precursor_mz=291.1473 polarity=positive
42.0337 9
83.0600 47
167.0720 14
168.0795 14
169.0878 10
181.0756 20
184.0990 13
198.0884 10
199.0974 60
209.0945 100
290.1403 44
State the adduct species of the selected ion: [M]+. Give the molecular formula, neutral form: C17H17N5. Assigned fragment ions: 290.1403 C17H16N5+; 199.0974 C11H11N4+; 181.0756 C12H9N2+. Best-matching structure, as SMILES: Cc1cc(N)nc(Nc2ccc(Nc3ccccc3)cc2)n1. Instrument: Orbitrap ID-X. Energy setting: NCE 60%.
